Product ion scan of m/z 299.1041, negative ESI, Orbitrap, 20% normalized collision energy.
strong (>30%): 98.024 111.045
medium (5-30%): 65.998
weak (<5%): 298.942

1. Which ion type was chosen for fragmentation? [M-H]-
2. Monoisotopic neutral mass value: 300.1110
3. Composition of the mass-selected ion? C16H15N2O4-
4. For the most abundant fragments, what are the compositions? 111.045 C6H7O2-, 98.024 C4H4NO2-, 65.998 C3NO-
5. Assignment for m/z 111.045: C6H7O2-
6. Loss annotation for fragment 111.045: C10H8N2O2
7. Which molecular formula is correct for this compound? C16H16N2O4
8. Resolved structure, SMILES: C1(c2cccnc2)C(C(=O)OC)=C(N)OC2=C1C(=O)CCC2
